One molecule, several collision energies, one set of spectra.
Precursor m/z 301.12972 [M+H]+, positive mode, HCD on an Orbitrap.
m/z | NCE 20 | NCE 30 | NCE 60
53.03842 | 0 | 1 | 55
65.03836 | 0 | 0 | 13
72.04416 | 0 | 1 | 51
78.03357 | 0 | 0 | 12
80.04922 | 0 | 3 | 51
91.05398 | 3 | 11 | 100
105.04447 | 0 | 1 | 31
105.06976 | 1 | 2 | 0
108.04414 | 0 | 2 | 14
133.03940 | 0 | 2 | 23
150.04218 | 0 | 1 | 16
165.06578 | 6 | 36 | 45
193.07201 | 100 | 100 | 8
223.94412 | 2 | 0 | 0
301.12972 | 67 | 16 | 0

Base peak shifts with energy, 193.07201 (C8H9N4O2+) first, then 91.05398 (C7H7+) at the top of the ramp.
{"fragments": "193.07201 C8H9N4O2+; 91.05398 C7H7+", "formula": "C15H16N4O3", "name": "3-((Benzyloxy)methyl)-4,6-dimethoxy-1H-pyrazolo[3,4-d]pyrimidine", "smiles": "COc1nc(OC)c2c(COCc3ccccc3)[nH]nc2n1"}
